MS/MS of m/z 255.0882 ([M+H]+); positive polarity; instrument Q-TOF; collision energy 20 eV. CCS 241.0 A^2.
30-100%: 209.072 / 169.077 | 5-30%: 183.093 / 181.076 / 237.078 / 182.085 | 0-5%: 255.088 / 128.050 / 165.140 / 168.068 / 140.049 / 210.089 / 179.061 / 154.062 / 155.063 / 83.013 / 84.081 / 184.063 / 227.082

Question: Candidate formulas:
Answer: C8H13F3N4S (-1.5 ppm), C13H10N4O2 (+2.2 ppm), C13H18OS2 (+4.0 ppm), C12H14O6 (+7.4 ppm), C9H16ClFN2O3 (-9.5 ppm); 18 CHNOPSFCl formulas within 10 ppm
Question: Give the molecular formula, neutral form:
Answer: C13H10N4O2
Question: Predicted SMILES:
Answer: Cc1c(C(=O)O)nnn1-c1cccc2ncccc12
